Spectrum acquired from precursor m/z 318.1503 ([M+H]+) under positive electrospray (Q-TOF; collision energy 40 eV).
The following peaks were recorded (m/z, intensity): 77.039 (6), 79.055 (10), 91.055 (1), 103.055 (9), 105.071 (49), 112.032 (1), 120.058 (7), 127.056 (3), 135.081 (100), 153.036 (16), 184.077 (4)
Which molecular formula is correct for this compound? C18H20FNO3. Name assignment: 3-fluoro-4-methoxy-N-[1-(2-methoxyphenyl)ethyl]-N-methylbenzamide. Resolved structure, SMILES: COc1ccc(C(=O)N(C)C(C)c2ccccc2OC)cc1F.
